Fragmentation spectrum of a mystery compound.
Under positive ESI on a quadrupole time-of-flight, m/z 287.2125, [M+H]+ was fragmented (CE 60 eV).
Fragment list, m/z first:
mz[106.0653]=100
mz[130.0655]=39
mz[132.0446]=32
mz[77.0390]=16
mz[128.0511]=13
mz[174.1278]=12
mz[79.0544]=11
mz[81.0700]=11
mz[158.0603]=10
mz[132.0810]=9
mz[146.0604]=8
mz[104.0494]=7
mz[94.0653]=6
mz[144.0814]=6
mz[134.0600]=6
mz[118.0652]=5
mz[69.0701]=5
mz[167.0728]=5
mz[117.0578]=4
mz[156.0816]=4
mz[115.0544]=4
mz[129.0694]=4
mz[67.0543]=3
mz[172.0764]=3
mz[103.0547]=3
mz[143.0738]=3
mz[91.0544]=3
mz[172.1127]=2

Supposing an [M+H]+ ion, M works out to 287.2125 - 1.0073 = 286.2052 Da.
Searched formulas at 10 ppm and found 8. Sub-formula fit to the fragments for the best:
C15H27FN2O2 -1.5 ppm, 16%
C18H26N2O +2.5 ppm, 95%
C11H23FN8 +7.9 ppm, 53%
C15H30N2OS -9.3 ppm, 11%
C11H23FN8 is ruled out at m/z 172.0764, a fragment that C18H26N2O explains as C11H10NO+.
Going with C18H26N2O here - most fragments fit it, +2.5 ppm off, RDBE 7.
Can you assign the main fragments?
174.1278 C12H16N+, loss of C6H11NO
132.0446 C8H6NO+, loss of C10H21N
130.0655 C9H8N+, loss of C9H19NO
128.0511 C9H6N+, loss of C9H21NO
106.0653 C7H8N+, loss of C11H19NO
79.0544 C6H7+, loss of C12H20N2O
77.0390 C6H5+, loss of C12H22N2O; phenyl
Structure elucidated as c12ccccc1N(C(=O)CCC(C)(C)N)CC21CCCC1; its formula is C18H26N2O.
